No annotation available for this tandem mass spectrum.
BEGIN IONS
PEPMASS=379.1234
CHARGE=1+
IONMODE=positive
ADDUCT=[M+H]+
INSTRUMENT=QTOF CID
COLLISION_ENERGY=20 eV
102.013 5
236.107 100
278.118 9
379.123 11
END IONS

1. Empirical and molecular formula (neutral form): C20H18N4O2S
2. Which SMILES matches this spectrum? COc1ccc(-c2[nH]c3ccccc3c2CCC(=O)Nc2nncs2)cc1
